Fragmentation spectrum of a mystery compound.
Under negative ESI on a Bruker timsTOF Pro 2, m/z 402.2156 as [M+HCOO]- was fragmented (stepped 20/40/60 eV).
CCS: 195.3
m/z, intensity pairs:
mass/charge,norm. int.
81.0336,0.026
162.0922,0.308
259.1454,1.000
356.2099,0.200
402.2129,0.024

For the [M+HCOO]- case the neutral comes to 402.2156 - 44.9982 = 357.2174 Da.
Elemental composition C19H27N5O2 (+2.6 ppm, RDBE 9), picked from 28 formulas within 10 ppm.
Working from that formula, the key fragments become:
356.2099 C19H26N5O2-, loss of formic acid from the adduct (CH2O2)
259.1454 C15H19N2O2-, loss of C5H9N3O2
162.0922 C10H12NO-, loss of C10H16N4O3
It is 2-{3-hydroxy-3-[(4-methyl-4H-1,2,4-triazol-3-yl)methyl]piperidin-1-yl}-N-[(2-methylphenyl)methyl]acetamide, C19H27N5O2; SMILES string Cc1ccccc1CNC(=O)CN1CCCC(O)(Cc2nncn2C)C1.
